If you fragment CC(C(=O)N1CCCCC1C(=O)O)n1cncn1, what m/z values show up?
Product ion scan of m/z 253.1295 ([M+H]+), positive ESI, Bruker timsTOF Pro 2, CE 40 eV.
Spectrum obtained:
(70.0406, 23%)  (82.0656, 55%)  (84.0813, 100%)  (110.0967, 12%)  (112.0760, 7%)  (128.0709, 25%)  (128.1071, 5%)  (156.1022, 27%)
